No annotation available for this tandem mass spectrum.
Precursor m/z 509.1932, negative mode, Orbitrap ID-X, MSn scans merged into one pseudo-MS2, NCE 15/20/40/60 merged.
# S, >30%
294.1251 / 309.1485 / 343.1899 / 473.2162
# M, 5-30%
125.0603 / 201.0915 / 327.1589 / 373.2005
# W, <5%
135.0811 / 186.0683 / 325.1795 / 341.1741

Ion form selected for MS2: [M+Cl]-. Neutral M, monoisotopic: 474.2254. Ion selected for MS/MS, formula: C26H34ClO8-. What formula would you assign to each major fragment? 473.2162 C26H33O8-, 294.1251 C19H18O3-, 125.0603 C7H9O2-. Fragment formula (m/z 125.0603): C7H9O2-. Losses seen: ClH (hydrogen chloride) to 473.2162. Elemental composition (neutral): C26H34O8. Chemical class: Steroids and steroid derivatives / Pregnane steroids. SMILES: CC1CC2C(C(O)CC3(C)C2CCC3(O)C(=O)COC(=O)CCC(=O)O)C2(C)C=CC(=O)C=C12. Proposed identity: Methylprednisolone hemisuccinate.
